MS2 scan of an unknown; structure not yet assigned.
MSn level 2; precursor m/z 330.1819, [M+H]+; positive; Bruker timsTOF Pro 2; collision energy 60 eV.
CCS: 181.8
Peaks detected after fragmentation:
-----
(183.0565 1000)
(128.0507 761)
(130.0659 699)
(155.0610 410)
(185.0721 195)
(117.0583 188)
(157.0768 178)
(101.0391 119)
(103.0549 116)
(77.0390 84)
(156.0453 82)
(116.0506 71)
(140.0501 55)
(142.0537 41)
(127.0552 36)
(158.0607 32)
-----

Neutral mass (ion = [M+H]+): 330.1819 - 1.0073 = 329.1746 Da.
Within 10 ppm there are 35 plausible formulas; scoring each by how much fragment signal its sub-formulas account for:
C9H25FN7O3P +1.7 ppm, 72%
C18H23N3O3 +2.1 ppm, 100%
C16H20FN7 -5.5 ppm, 98%
C18H23F4N -6.2 ppm, 34%
C13H21F2N7O -8.9 ppm, 35%
The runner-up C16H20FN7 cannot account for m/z 156.0453, which C18H23N3O3 explains as C10H6NO+.
C18H23N3O3 is favoured by the fragmentation data (+2.1 ppm; RDBE 9).
Major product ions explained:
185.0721 C11H9N2O+, loss of C7H15NO2
183.0565 C11H7N2O+, loss of C7H17NO2
157.0768 C10H9N2+, loss of C8H15NO3
156.0453 C10H6NO+, loss of C8H18N2O2
155.0610 C10H7N2+, loss of C8H17NO3
142.0537 C9H6N2+, loss of C9H18NO3
140.0501 C10H6N+, loss of C8H18N2O3
128.0507 C9H6N+, loss of C9H18N2O3
77.0390 C6H5+, loss of C12H19N3O3; phenyl
Observed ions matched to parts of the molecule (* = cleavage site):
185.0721 *c1cnn(-c2ccccc2)c1COC
183.0565 *Cc1c(C(*)=O)cnn1-c1ccccc1
157.0768 *Cc1c(*)cnn1-c1ccccc1
155.0610 *Cc1c(*)cnn1-c1ccccc1
Taken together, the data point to 4-(3-ethoxy-3-methylazetidine-1-carbonyl)-5-(methoxymethyl)-1-phenyl-1H-pyrazole (C18H23N3O3; CCOC1(C)CN(C(=O)c2cnn(-c3ccccc3)c2COC)C1).
